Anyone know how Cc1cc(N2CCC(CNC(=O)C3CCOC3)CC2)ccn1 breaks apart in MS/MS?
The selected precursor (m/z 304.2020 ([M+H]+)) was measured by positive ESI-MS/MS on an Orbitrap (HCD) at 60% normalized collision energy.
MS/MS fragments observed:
large [above 30% of base peak]	304.2021 [C17H26N3O2+],206.1649 [C12H20N3+],189.1382 [C12H17N2+],122.0834 [C7H10N2+]
medium [5-30%]	147.0914 [C9H11N2+],135.0913 [C8H11N2+],134.0837 [C8H10N2+],121.0758 [C7H9N2+]
